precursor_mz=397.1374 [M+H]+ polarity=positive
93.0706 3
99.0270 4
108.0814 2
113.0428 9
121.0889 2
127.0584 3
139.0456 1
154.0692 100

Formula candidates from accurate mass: C12H19F3N8O2S (-0.6 ppm), C17H24N4O3S2 (+2.9 ppm), C27H18F2O (-6.2 ppm), C17H27ClF2N2S2 (+7.3 ppm); 169 CHNOPSFCl formulas within 10 ppm
Elemental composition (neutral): C17H24N4O3S2
Which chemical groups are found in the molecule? sulfonamide, thiazole, pyrimidine
What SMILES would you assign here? C1CN(S(=O)(=O)CC)Cc2ncn(Cc3nc(C(C)(C)C)cs3)c(=O)c21
Instrument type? Bruker timsTOF Pro 2
CE: 40 eV
CCS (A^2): 191.2
